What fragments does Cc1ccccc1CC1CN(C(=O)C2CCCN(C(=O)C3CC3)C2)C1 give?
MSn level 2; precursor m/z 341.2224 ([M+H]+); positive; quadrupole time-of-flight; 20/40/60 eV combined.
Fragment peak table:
341.223 100
273.197 26
180.102 16
162.128 7
152.107 13
145.102 25
112.076 30
84.081 44
CCS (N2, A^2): 185.8
